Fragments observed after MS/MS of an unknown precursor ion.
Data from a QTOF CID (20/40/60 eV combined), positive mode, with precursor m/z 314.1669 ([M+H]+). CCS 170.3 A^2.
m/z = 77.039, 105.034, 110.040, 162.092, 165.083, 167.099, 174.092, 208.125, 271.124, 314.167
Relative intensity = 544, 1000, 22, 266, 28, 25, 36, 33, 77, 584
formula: C18H20FN3O
smiles: c1ccc(C(=O)N2CCCN(Cc3ccncc3F)CC2)cc1
name: 1-benzoyl-4-[(3-fluoropyridin-4-yl)methyl]-1,4-diazepane
